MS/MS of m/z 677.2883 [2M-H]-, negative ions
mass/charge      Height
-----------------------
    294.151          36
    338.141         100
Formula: C20H21NO4
What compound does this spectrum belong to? 2-{3-[2-(3-methoxyphenyl)pyrrolidine-1-carbonyl]phenyl}acetic acid
Candidate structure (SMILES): O=C(O)Cc1cccc(C(=O)N2CCCC2c2cccc(OC)c2)c1
Instrument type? Bruker timsTOF Pro 2
Energy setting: 20 eV
Collision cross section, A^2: 248.6
